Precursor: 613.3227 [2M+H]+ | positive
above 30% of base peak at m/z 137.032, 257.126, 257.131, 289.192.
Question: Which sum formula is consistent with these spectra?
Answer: C16H22N2O4
Question: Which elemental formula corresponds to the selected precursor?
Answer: C32H45N4O8+
Question: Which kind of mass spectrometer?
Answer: Bruker timsTOF Pro 2
Question: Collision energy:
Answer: 60 eV
Question: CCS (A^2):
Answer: 238.8
